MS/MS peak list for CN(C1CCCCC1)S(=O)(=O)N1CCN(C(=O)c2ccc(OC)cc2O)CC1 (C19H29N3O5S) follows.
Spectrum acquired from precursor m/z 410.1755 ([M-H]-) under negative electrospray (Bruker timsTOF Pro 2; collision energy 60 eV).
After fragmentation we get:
Mass = 63.963, 78.974, 91.019, 108.022, 109.008, 122.038, 135.009, 136.016, 162.020, 177.043, 191.087, 192.066
RA = 14, 33, 29, 53, 17, 26, 100, 62, 27, 42, 23, 27
assignment = O2S-, HNO2S-, C6H3O-, -, -, -, C7H3O3-, -, C8H4NO3-, C9H7NO3-, -, C10H10NO3-
Collision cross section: 198.9
